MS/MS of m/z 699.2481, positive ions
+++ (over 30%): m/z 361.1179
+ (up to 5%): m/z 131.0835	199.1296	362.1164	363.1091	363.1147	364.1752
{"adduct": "[2M+Na]+", "neutral_mass": "338.1300", "formula": "C16H22N2O4S", "groups": "amide; lactam; sulfone; benzene ring", "smiles": "CCS(=O)(=O)c1ccc(NC(=O)CN2CCCCCC2=O)cc1", "instrument": "Bruker timsTOF Pro 2", "collision_energy": "40 eV", "ccs": "260.6"}
